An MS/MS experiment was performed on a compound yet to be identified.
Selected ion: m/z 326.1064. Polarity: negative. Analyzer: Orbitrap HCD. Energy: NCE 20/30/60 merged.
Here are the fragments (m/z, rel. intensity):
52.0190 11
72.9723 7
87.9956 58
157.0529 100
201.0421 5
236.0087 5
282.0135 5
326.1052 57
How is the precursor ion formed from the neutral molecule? [M-H]-. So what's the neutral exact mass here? 327.1138. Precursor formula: C18H17ClN3O-. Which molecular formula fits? C18H18ClN3O. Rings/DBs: 11. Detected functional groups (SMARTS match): amide; benzene ring; pyrazole; aryl chloride. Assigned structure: CCCc1nn(C)c(C(=O)Nc2ccc3ccccc3c2)c1Cl. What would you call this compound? 4-chloro-1-methyl-N-(2-naphthyl)-3-propyl-1H-pyrazole-5-carboxamide.
